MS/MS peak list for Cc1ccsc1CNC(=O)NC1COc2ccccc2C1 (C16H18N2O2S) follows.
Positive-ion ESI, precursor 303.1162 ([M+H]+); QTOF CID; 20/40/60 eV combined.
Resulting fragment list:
>30%: [111.027]
5-30%: [133.065, 150.092, 105.071, 77.040]
<5%: [205.097]
CCS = 247.4
